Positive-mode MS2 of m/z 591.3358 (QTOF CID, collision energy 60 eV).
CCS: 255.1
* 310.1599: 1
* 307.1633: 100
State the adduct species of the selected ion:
[2M+Na]+
Composition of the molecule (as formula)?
C14H24N2O4
Fragment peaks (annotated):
307.1633 C14H24N2NaO4+
